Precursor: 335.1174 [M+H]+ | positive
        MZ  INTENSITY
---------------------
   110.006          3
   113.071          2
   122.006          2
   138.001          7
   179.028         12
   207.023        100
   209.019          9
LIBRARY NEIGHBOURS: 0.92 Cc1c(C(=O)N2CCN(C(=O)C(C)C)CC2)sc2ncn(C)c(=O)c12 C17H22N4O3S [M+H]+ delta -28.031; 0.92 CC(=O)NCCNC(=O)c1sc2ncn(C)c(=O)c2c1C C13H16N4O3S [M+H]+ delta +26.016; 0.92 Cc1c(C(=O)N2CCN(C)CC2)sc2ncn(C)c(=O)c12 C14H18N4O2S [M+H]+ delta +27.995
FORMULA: C15H18N4O3S
FRAGMENTS: 207.023 C9H7N2O2S+; 179.028 C8H7N2OS+
SMILES: CC(=O)N1CCN(C(=O)c2sc3ncn(C)c(=O)c3c2C)CC1
INSTRUMENT: Bruker timsTOF Pro 2
COLLISION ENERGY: stepped 20/40/60 eV
CCS: 178.9
